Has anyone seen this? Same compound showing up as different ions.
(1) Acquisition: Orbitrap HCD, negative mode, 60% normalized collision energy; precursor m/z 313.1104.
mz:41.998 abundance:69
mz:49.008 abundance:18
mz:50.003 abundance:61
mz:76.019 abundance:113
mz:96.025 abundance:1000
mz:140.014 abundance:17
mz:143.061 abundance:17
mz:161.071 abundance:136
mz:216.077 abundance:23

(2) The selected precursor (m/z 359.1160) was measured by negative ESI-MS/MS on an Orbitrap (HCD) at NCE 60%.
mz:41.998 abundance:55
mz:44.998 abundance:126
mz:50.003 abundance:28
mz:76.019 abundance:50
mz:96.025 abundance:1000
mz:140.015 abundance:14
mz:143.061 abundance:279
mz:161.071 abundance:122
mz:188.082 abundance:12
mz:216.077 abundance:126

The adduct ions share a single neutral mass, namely 314.1177 from 313.1104 as [M-H]-, 314.1178 from 359.1160 as [M+HCOO]-.
Suggest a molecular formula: C16H15FN4O2
Major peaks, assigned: from the [M+HCOO]- precursor, 216.077 C11H10N3O2-; 143.061 C9H7N2-; 96.025 C5H3FN-; 76.019 C5H2N-; 41.998 CNO-
Which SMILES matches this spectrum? c1c(F)cncc1C(=O)NCc1cncc(N2CCCC2=O)c1
Chemical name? 5-fluoro-N-{[5-(2-oxopyrrolidin-1-yl)pyridin-3-yl]methyl}pyridine-3-carboxamide
